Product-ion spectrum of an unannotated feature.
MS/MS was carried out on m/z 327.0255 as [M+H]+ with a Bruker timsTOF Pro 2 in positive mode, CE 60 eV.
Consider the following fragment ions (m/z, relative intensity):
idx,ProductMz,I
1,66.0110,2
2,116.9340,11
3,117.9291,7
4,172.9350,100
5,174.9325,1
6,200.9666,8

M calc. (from [M+H]+): 327.0255 - 1.0073 = 326.0182 Da
Elemental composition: C12H12BrFN4O, +1.1 ppm, RDBE 8.
Sub-formulas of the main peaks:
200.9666 C6H6BrN2O+, loss of C6H7FN2
172.9350 C4H2BrN2O+, loss of C8H11FN2
Product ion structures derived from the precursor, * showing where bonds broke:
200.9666 *C(=O)c1nn(CC)cc1Br
172.9350 *C(=O)c1nn(*)cc1Br
Assigned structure CCn1cc(Br)c(C(=O)N(C)c2ncccc2F)n1; molecular formula C12H12BrFN4O.
